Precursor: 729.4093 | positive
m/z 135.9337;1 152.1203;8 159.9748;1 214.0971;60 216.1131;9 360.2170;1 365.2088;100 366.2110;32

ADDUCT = [2M+H]+
FORMULA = C20H24N6O
FRAGMENTS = 365.2088 C20H25N6O+; 216.1131 C12H14N3O+; 214.0971 C12H12N3O+
SMILES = Cc1ccc(-n2cc(NC(=O)N3CCC(c4ncc[nH]4)CC3)cn2)c(C)c1
INSTRUMENT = Bruker timsTOF Pro 2
COLLISION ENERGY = 20/40/60 eV combined
CCS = 215.3
